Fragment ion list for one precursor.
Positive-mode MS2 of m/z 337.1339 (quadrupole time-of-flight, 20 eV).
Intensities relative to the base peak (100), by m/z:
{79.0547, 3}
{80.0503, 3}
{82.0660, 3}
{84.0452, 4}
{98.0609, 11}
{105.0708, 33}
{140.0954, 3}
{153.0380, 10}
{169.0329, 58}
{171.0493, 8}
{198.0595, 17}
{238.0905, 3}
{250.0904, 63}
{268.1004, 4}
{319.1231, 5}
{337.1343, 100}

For [M+H]+ the neutral molecule weighs 337.1339 - 1.0073 = 336.1266.
10 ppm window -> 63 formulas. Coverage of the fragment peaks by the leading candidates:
C12H21FN4O4S -0.4 ppm, 100%
C13H14F2N8O +2.3 ppm, 100%
C15H20N4O3S +3.0 ppm, 100%
C11H20N4O8 -4.4 ppm, 100%
On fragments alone C15H20N4O3S and C11H20N4O8 are a draw. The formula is C15H20N4O3S (+3.0 ppm, RDBE 8).
Explaining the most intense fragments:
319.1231 C15H19N4O2S+, loss of water (H2O)
268.1004 C13H18NO3S+, loss of C2H3N3
250.0904 C13H16NO2S+, loss of C2H5N3O
198.0595 C9H12NO2S+, loss of C6H9N3O
171.0493 C8H11O2S+, loss of C7H10N4O
169.0329 C8H9O2S+, loss of C7H12N4O
153.0380 C8H9OS+, loss of C7H12N4O2
105.0708 C8H9+, loss of C7H12N4O3S
98.0609 C5H8NO+, loss of C10H13N3O2S
Structural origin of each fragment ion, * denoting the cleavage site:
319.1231 *C1(Cn2ccnn2)CCN(S(=O)(=O)c2cccc(CC)c2)C1
268.1004 *CC1(O)CCN(S(=O)(=O)c2cccc(CC)c2)C1
250.0904 *CC1(*)CCN(S(=O)(=O)c2cccc(CC)c2)C1
171.0493 *S(=O)(=O)c1cccc(CC)c1
Annotation: c1(CC)cccc(S(=O)(=O)N2CCC(O)(Cn3ccnn3)C2)c1, C15H20N4O3S
A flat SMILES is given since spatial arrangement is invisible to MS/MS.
